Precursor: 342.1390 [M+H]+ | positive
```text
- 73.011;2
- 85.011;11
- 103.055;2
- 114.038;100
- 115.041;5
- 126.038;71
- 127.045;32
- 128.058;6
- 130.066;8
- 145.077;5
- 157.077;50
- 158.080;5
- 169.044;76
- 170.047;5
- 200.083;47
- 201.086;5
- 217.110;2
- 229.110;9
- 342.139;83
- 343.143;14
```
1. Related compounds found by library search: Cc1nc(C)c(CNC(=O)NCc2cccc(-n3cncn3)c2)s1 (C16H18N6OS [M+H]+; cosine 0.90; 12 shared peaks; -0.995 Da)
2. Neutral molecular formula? C17H19N5OS
3. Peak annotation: 229.110 C12H13N4O+; 200.083 C11H10N3O+; 169.044 C7H9N2OS+; 157.077 C10H9N2+; 145.077 C9H9N2+; 127.045 C6H9NS+; 126.038 C6H8NS+; 114.038 C5H8NS+
4. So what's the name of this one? 3-[(2,4-dimethyl-1,3-thiazol-5-yl)methyl]-1-{[4-(1H-pyrazol-1-yl)phenyl]methyl}urea
5. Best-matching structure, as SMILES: Cc1nc(C)c(CNC(=O)NCc2ccc(-n3cccn3)cc2)s1
6. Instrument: Bruker timsTOF Pro 2
7. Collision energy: 20/40/60 eV combined
8. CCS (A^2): 167.4
